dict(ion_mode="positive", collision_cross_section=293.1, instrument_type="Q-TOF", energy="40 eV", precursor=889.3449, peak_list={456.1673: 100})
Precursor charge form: [2M+Na]+. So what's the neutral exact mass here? 433.1784. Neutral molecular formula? C20H27N5O4S.
